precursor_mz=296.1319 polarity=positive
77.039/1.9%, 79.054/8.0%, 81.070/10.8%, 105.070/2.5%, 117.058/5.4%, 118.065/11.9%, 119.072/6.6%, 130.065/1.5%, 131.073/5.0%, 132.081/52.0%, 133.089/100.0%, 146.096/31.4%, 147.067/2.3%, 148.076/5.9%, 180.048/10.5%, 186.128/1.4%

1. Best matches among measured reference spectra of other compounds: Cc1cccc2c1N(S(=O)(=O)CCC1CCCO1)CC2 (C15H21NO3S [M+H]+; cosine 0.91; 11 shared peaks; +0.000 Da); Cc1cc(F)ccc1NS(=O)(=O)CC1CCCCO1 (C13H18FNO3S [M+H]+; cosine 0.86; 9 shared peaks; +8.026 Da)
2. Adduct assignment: [M+H]+
3. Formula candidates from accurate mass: C15H21NO3S (+1.4 ppm), C13H23F2NS2 (+2.1 ppm), C12H20ClF2N3O (-5.7 ppm), C11H21NO8 (-7.1 ppm); 21 CHNOPSFCl formulas within 10 ppm
4. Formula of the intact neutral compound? C15H21NO3S
5. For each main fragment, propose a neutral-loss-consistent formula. 180.048 C9H10NOS+; 133.089 C9H11N+; 132.081 C9H10N+; 118.065 C8H8N+; 81.070 C6H9+
6. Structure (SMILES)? Cc1ccc2c(c1)N(S(=O)(=O)CCC1CCCO1)CC2
7. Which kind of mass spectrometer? Bruker timsTOF Pro 2
8. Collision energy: 40 eV
9. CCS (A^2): 161.9
